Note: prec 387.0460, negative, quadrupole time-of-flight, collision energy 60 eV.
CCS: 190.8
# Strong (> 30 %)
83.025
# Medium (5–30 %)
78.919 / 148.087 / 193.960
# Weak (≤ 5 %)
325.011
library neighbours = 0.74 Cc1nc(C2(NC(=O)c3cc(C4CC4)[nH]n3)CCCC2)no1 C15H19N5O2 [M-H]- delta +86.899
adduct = [M-H]-
formula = C17H17BrN4O2
diagnostic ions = 78.919 = bromide
smiles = Cc1nc(C2(NC(=O)c3cc4ccc(Br)cc4[nH]3)CCCC2)no1
